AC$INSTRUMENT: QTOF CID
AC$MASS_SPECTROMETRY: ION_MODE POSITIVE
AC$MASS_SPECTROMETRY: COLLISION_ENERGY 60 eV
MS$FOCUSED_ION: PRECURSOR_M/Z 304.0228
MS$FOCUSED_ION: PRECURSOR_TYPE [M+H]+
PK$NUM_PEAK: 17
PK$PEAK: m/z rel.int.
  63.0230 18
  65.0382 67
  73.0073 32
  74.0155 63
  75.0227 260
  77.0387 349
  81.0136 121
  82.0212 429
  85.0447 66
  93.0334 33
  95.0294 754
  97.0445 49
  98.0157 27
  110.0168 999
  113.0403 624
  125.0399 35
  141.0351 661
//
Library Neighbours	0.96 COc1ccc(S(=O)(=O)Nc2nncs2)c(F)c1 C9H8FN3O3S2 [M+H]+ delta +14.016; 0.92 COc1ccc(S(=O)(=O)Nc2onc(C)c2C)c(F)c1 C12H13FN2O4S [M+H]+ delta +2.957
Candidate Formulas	C9H10Cl2F3N3O (+0.7 ppm), C10H10FN3O3S2 (+2.5 ppm), C9H7ClFN5O4 (-5.1 ppm); 61 CHNOPSFCl formulas within 10 ppm
Formula	C10H10FN3O3S2
Smiles	COc1ccc(S(=O)(=O)Nc2nnc(C)s2)c(F)c1
Name	2-fluoro-4-methoxy-N-(5-methyl-1,3,4-thiadiazol-2-yl)benzene-1-sulfonamide
